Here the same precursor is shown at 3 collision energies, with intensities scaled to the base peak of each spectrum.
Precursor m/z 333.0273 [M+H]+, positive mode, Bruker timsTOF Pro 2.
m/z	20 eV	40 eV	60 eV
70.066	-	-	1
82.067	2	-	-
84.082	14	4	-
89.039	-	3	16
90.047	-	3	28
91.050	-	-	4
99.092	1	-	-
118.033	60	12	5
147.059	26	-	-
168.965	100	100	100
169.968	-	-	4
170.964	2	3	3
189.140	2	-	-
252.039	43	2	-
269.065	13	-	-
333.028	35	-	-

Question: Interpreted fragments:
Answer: 168.965 C7H6Br+; 147.059 C5H11N2OS+; 118.033 C4H8NOS+; 90.047 C7H6+; 89.039 C7H5+; 84.082 C5H10N+
Question: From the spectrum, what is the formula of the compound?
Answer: C12H17BrN2O2S
Question: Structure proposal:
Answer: NCC1CCCN1S(=O)(=O)Cc1ccc(Br)cc1
